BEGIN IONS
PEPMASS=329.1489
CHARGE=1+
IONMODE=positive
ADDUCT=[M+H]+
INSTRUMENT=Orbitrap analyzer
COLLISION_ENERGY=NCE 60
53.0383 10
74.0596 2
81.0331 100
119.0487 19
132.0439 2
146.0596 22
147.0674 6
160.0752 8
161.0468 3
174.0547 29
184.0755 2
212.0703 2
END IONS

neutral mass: 328.1423
precursor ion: C18H21N2O4+
formula: C18H20N2O4
groups: amide; methoxy; benzene ring; indole; furan
smiles: COCCN(Cc1ccoc1)C(=O)c1cc2ccc(OC)cc2[nH]1
